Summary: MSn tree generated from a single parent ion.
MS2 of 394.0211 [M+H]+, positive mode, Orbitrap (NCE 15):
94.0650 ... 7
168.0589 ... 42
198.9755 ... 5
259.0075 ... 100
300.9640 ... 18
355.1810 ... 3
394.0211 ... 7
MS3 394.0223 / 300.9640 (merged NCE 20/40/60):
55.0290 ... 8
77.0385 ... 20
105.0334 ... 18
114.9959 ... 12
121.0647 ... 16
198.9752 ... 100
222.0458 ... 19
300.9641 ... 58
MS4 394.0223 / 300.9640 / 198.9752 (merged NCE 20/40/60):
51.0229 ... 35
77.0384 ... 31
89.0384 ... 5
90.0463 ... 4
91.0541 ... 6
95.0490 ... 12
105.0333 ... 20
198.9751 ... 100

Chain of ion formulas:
C16H17BrN3O2S+, minus C6H7N gives C10H10BrN2O2S+, minus C2H2N2OS gives C8H8BrO+
formula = C16H16BrN3O2S
smiles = COc1ccc(CC(=O)NNC(=S)Nc2ccccc2)cc1Br
